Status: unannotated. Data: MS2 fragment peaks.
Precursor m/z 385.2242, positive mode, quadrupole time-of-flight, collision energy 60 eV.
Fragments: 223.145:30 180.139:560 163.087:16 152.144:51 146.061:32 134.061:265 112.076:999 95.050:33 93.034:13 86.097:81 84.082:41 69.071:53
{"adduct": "[M+H]+", "formula": "C21H28N4O3", "smiles": "O=C(NCCc1noc2ccccc12)NC1CCC(C(=O)N2CCCCC2)C1"}
